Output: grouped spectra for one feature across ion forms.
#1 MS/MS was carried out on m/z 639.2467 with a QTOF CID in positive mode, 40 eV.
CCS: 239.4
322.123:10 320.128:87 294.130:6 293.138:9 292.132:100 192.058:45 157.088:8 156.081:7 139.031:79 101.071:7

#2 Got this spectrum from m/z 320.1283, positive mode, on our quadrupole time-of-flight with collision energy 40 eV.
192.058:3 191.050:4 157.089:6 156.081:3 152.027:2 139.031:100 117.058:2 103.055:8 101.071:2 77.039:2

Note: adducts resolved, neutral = 319.1197 from 639.2467 as [2M+H]+; 319.1210 from 320.1283 as [M+H]+.
Candidate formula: C15H18ClN5O
Peak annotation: from the [M+H]+ precursor, 139.031 C8H8Cl+; 103.055 C8H7+
Annotated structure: Cc1cc(Cl)ccc1Cn1cc(CN2CCNC(=O)C2)nn1
Can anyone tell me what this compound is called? 4-({1-[(4-chloro-2-methylphenyl)methyl]-1H-1,2,3-triazol-4-yl}methyl)piperazin-2-one
